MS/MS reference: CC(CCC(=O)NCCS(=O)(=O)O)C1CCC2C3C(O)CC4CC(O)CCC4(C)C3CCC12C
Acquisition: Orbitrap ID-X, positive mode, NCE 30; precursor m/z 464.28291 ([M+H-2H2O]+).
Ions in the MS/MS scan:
{84.04397, 30} C4H6NO+, {102.12727, 100} C6H16N+, {113.05926, 22} C6H9O2+, {126.02149, 64} C2H8NO3S+, {130.08586, 29},
{135.11644, 13} C10H15+, {149.13196, 12} C11H17+, {161.13214, 17} C12H17+, {175.14790, 15} C13H19+, {189.16324, 11} C14H21+,
{201.16336, 39} C15H21+, {206.08077, 25}, {208.06340, 22} C7H14NO4S+, {215.17914, 33} C16H23+, {234.07591, 24},
{339.26801, 15} C24H35O+
